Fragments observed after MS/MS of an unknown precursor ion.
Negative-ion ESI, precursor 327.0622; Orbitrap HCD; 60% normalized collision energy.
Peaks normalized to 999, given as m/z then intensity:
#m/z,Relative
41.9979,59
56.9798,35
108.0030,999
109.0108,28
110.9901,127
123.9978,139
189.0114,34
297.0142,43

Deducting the [M-H]- adduct from the precursor gives 327.0622 + 1.0073 = 328.0695 Da.
At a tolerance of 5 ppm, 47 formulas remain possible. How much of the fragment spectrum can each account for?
C14H14F2N2O3S +0.5 ppm, 97%
C17H16N2OS2 -2.8 ppm, 100%
C11H15F3N2O4S -3.0 ppm, 100%
C9H15ClF2N6OS +3.1 ppm, 97%
C17H13FN2O2S +4.0 ppm, 97%
Tie-break: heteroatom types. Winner C17H16N2OS2 (-2.8 ppm, RDBE 11); runner-up C11H15F3N2O4S needs more element kinds.
Fragment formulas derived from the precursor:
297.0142 C15H9N2OS2-, loss of C2H6
189.0114 C9H5N2OS-, loss of C8H10S
108.0030 C6H4S-, loss of C11H11N2OS
41.9979 CNO-, loss of C16H15NS2; cyanate
Taken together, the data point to c1c(NC(=O)c2cccc(SCC)c2)ccc2nc(C)sc12 (C17H16N2OS2).
